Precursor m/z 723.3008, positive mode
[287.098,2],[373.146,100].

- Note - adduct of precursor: [2M+Na]+
- Which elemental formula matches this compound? C17H20F2N4O2
- Instrument: Bruker timsTOF Pro 2
- Which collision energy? stepped 20/40/60 eV
- Collision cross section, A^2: 249.1
